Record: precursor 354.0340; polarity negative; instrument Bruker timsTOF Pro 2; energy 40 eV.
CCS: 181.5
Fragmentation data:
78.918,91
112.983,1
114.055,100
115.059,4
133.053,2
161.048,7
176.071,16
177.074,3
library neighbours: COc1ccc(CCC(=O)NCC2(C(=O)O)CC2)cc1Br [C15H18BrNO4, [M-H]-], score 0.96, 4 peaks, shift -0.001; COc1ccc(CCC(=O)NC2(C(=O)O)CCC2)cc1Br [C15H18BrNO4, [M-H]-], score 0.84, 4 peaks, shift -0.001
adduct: [M-H]-
formula: C15H18BrNO4
smiles: COc1ccc(CCC(=O)N2CCC(C(=O)O)C2)cc1Br
